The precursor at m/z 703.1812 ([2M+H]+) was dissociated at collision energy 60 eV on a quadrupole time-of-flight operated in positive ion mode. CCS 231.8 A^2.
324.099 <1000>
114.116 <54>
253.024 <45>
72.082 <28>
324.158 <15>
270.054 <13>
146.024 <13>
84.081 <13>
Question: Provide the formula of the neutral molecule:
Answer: C13H16F3N3O3S
Question: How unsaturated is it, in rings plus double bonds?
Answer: 6
Question: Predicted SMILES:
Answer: CCCC1C(=O)NCCN1S(=O)(=O)c1ccc(C(F)(F)F)nc1
Question: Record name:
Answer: 3-propyl-4-{[6-(trifluoromethyl)pyridin-3-yl]sulfonyl}piperazin-2-one
